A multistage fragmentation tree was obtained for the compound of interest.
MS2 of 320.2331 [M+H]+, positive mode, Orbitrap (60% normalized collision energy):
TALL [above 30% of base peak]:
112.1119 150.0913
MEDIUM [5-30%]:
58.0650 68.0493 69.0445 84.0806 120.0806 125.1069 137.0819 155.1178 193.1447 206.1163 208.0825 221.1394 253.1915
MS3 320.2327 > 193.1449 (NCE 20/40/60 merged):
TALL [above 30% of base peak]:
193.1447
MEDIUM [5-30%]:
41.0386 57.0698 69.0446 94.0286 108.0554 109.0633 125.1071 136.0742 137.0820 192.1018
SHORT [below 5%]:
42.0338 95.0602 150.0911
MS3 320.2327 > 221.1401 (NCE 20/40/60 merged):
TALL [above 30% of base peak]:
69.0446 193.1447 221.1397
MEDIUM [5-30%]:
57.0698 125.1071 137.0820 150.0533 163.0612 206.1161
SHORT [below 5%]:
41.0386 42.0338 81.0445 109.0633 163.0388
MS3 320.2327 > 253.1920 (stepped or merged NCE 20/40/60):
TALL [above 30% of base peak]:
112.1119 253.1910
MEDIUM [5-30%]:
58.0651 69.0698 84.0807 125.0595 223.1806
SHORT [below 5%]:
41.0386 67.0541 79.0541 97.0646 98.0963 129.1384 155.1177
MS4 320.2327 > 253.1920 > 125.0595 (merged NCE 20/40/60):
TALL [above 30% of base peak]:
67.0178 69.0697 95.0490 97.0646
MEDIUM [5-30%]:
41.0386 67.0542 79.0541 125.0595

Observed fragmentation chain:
C18H30N3O2+ -(C6H11N2O)-> C12H19NO+
C18H30N3O2+ -(C5H11N2)-> C13H19NO2+
C18H30N3O2+ -(C4H5N)-> C14H25N2O2+ -(C7H16N2)-> C7H9O2+
Q: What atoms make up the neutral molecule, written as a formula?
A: C18H29N3O2
Q: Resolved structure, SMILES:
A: C1(CC(=O)NCC2CCCN2CC)(n2cccc2)CCOCC1
